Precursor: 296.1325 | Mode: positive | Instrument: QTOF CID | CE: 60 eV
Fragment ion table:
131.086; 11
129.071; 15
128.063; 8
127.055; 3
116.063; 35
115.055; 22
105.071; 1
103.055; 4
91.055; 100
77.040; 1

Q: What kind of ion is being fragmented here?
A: [M+H]+
Q: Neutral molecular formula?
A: C15H21NO3S
Q: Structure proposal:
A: C1CCCc2cc(S(=O)(=O)NCC3(C)COC3)ccc21
